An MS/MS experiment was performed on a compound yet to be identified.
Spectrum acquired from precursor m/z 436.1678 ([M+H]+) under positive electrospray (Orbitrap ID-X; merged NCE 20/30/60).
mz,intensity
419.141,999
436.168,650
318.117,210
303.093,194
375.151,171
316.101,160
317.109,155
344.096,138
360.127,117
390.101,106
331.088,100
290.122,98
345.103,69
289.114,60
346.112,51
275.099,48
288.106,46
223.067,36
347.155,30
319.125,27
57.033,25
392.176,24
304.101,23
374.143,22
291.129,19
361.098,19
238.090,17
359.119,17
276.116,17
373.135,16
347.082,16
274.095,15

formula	C24H22FN3O4
smiles	CCC1(O)C(=O)OCc2c1cc1n(c2=O)Cc2c-1nc1cc(F)c(C)c3c1c2C(N)CC3
name	Exatecan
